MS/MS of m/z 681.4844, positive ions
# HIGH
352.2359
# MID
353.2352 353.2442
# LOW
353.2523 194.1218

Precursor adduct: [2M+Na]+. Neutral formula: C20H31N3O. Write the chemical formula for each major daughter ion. 352.2359 C20H31N3NaO+. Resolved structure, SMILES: CC(C(=O)NC1(c2ccccc2)CCCCC1)N1CCN(C)CC1. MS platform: Bruker timsTOF Pro 2. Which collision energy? 60 eV. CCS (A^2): 267.8.
